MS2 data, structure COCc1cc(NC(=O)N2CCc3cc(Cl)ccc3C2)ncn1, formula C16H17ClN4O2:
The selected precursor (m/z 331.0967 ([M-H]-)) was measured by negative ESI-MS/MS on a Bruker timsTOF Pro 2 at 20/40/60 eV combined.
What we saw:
[106.043, 2], [107.050, 11], [108.057, 12] <C5H6N3->, [138.067, 100] <C6H8N3O->,
[288.091, 28], [331.097, 31] <C16H16ClN4O2->
Collision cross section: 185.3
